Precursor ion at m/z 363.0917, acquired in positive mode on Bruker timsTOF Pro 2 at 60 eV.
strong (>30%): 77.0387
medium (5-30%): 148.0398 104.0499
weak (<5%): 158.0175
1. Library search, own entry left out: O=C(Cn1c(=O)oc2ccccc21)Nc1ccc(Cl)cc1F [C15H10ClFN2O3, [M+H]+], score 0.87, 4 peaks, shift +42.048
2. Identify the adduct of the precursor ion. [M+H]+
3. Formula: C18H16ClFN2O3
4. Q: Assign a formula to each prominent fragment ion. 148.0398 C8H6NO2+, 104.0499 C7H6N+, 77.0387 C6H5+
5. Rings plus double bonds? 11
6. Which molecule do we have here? N-(2-chloro-4-fluorophenyl)-2-(2-oxo-2,3-dihydro-1,3-benzoxazol-3-yl)-N-(propan-2-yl)acetamide
7. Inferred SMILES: CC(C)N(C(=O)Cn1c(=O)oc2ccccc21)c1ccc(F)cc1Cl
